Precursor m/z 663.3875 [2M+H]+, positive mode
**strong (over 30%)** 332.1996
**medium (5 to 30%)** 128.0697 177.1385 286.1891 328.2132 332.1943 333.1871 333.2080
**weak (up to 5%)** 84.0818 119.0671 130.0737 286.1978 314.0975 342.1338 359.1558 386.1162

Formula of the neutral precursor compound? C18H25N3O3
Peak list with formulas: 177.1385 C11H17N2+, 128.0697 C6H10NO2+, 84.0818 C5H10N+
Annotation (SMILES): C(=O)(CN1CCCC1C(=O)O)N1CCN(c2cccc(C)c2)CC1
MS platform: Bruker timsTOF Pro 2
Which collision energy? stepped 20/40/60 eV
CCS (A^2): 259.6
